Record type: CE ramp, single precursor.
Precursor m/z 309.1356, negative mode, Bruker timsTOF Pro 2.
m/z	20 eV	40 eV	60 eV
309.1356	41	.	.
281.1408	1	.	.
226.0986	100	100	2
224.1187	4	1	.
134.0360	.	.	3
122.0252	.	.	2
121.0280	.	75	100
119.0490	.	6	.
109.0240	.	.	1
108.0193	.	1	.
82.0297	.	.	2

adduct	[M-H]-
fragments	226.0986 C13H12N3O-
formula	C17H18N4O2
smiles	Cc1cc(C(=O)Nc2cc(CCc3ccccc3C)n[nH]2)on1
